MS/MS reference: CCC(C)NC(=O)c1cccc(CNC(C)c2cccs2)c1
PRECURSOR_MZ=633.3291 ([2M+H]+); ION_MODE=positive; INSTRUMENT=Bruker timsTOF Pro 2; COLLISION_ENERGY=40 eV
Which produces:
111.0270:392[C6H7S+] 119.0507:55[C8H7O+] 190.1233:368[C12H16NO+] 207.1499:999[C12H19N2O+]
Collision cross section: 246.9
